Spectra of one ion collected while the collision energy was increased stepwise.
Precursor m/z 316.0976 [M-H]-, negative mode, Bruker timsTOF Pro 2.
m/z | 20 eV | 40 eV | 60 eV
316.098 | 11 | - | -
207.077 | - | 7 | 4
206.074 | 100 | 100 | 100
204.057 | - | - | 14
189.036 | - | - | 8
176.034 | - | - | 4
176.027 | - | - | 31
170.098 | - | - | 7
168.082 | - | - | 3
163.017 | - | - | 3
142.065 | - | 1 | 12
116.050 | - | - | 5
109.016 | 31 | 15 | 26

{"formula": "C15H16ClN5O", "smiles": "O=C(Cn1cnnn1)N1CC2(CCCC2)c2cccc(Cl)c21"}
